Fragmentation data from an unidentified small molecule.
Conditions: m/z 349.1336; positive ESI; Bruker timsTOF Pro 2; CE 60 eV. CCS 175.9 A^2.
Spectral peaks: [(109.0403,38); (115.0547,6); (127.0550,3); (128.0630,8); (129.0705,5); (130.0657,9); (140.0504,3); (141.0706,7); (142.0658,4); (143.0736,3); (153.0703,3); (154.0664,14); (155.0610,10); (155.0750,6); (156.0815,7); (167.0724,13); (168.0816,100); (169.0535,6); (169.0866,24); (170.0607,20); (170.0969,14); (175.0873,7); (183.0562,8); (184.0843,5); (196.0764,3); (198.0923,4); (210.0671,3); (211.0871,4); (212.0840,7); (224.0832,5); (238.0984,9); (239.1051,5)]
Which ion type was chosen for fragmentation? [M+H]+. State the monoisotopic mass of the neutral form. 348.1256. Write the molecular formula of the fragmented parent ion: C16H21N4O3S+. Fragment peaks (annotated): 238.0984 C14H12N3O+, 224.0832 C13H10N3O+, 211.0871 C13H11N2O+, 183.0562 C11H7N2O+, 142.0658 C10H8N+, 130.0657 C9H8N+, 115.0547 C9H7+, 109.0403 C5H5N2O+. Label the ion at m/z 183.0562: C11H7N2O+. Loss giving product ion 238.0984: C2H9NO2S. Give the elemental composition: C16H20N4O3S. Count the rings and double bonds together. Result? 9. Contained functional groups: amide, sulfonamide, benzene ring, pyrazole. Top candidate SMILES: CN(C)S(=O)(=O)c1ccc2c(c1)N(C(=O)c1ccnn1C)CCC2.
